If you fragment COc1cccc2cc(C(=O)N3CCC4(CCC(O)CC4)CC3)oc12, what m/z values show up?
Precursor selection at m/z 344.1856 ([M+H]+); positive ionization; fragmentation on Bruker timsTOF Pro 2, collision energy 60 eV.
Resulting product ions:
77.0395, 10 <C6H5+>; 79.0549, 8 <C6H7+>; 89.0394, 30 <C7H5+>; 91.0550, 24 <C7H7+>; 93.0707, 11 <C7H9+>; 105.0709, 7 <C8H9+>; 117.0342, 35 <C8H5O+>; 119.0497, 51 <C8H7O+>; 147.0449, 6 <C9H7O2+>; 160.0162, 13; 175.0393, 100 <C10H7O3+>
CCS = 188.3
